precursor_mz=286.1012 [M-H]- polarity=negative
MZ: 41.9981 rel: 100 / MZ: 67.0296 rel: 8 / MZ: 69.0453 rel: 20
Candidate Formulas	C12H15F2N3O3 (+1.1 ppm), C14H19ClFNO2 (-1.2 ppm), C9H16F3N3O4 (-2.8 ppm), C7H19ClFN7S (-3.6 ppm), C10H20F2NO4P (-4.6 ppm); 14 CHNOPSFCl formulas within 5 ppm
Formula	C12H15F2N3O3
Fragments	69.0453 C3H5N2-; 67.0296 C3H3N2-; 41.9981 CNO-
Smiles	O=C(O)Cn1cc(NC(=O)C2CCC(F)(F)CC2)cn1
Instrument	Orbitrap ID-X
Collision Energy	NCE 60%
